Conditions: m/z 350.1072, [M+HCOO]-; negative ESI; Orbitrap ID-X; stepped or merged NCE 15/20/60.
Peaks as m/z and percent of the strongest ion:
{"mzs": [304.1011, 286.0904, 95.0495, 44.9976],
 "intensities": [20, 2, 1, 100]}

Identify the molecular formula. C16H19NO3S
Putative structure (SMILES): Cc1cc(C(=O)NCC2(O)CCCc3sccc32)c(C)o1
